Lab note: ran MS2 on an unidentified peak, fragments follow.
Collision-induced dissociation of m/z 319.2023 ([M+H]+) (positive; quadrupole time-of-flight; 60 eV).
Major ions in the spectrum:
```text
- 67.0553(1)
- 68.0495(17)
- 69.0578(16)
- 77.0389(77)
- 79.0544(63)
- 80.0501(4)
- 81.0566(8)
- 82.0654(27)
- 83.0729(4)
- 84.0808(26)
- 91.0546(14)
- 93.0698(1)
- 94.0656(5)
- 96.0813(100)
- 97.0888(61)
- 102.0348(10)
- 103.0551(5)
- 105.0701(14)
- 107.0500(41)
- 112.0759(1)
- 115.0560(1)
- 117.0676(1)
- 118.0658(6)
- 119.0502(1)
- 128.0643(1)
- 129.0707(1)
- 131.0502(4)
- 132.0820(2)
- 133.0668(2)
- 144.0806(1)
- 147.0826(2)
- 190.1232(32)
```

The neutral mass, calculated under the [M+H]+ assumption, is 319.2023 - 1.0073 = 318.1950 Da.
Filtering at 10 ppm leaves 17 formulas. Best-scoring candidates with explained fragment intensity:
C18H26N2O3 +2.1 ppm, 98%
C12H27N6O2P +5.4 ppm, 92%
C16H23FN6 -5.7 ppm, 89%
C11H23FN8O2 +7.0 ppm, 93%
Best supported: C18H26N2O3, mass error +2.1 ppm, RDBE 7.
Can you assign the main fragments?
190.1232 C12H16NO+, loss of C6H11NO2
107.0500 C7H7O+, loss of C11H20N2O2
97.0888 C6H11N+, loss of C12H16NO3
96.0813 C6H10N+, loss of C12H17NO3
82.0654 C5H8N+, loss of C13H19NO3
79.0544 C6H7+, loss of C12H20N2O3
77.0389 C6H5+, loss of C12H22N2O3; phenyl
Likely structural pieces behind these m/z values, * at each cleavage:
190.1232 *CN1CCCC1COc1ccccc1
107.0500 *COc1ccccc1
97.0888 *CC1CCCN1C*
96.0813 *CC1CCCN1C*
Candidate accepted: O=C(CN1CCCC1COc1ccccc1)NCC1CCCO1, C18H26N2O3.
